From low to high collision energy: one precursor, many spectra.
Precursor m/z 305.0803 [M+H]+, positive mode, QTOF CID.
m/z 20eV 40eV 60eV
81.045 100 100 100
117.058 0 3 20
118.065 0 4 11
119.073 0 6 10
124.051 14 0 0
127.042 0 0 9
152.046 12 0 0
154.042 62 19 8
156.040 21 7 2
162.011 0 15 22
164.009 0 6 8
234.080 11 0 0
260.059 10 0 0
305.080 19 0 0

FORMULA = C14H13ClN4O2
SMILES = C1Cc2c(Cl)cccc2N1C(=O)C(=O)NCc1cc[nH]n1
NAME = 2-(4-chloro-2,3-dihydro-1H-indol-1-yl)-2-oxo-N-[(1H-pyrazol-3-yl)methyl]acetamide
